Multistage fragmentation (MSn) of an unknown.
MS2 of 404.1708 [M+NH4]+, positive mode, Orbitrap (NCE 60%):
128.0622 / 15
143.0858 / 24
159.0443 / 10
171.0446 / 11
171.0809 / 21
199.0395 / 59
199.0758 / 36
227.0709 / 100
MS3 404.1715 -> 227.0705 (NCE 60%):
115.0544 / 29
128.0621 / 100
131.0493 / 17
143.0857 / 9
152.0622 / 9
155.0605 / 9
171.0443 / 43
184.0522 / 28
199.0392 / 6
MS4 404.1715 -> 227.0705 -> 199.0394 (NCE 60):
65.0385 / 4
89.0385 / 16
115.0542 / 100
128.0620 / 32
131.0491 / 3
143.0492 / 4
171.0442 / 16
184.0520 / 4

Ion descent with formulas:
C21H26NO7+ -(C7H15NO4)-> C14H11O3+ -(C2H4)-> C12H7O3+
- Predicted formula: C21H22O7
- Name: DL-Praeruptorin A
- Proposed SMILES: CC=C(C)C(=O)OC1C(OC(C)=O)c2c(ccc3ccc(=O)oc23)OC1(C)C
- Has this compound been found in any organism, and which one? Peucedanum japonicum
